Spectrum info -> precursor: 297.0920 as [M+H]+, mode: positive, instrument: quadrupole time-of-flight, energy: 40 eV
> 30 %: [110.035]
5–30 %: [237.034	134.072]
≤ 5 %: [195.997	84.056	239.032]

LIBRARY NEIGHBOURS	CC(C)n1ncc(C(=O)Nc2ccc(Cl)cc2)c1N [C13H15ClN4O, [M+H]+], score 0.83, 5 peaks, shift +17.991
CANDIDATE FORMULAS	C15H18Cl2N2 (+0.1 ppm), C13H14ClFN4O (+2.4 ppm), C13H13F5O2 (+3.9 ppm), C16H13ClN4 (+6.2 ppm); 47 CHNOPSFCl formulas within 10 ppm
FORMULA	C13H14ClFN4O
SMILES	CC(C)n1ncc(C(=O)Nc2ccc(F)c(Cl)c2)c1N
